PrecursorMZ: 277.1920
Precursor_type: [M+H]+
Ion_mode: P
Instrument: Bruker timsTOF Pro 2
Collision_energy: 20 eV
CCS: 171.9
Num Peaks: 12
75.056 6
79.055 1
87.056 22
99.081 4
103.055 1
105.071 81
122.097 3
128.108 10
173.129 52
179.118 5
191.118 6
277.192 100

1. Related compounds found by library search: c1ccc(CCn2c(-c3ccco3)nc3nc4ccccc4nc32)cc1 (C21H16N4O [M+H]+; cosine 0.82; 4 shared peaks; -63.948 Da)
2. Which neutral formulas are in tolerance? C15H29ClO2 (-3.2 ppm), C16H24N2O2 (+3.4 ppm), C13H28N2O2S (-8.8 ppm); 9 CHNOPSFCl formulas within 10 ppm
3. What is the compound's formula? C16H24N2O2
4. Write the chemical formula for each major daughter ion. 191.118 C11H15N2O+; 173.129 C8H17N2O2+; 128.108 C7H14NO+; 105.071 C8H9+; 75.056 C2H7N2O+
5. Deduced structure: CC(NC(=O)CNC(C)C1CCOC1)c1ccccc1
6. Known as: 2-{[1-(oxolan-3-yl)ethyl]amino}-N-(1-phenylethyl)acetamide
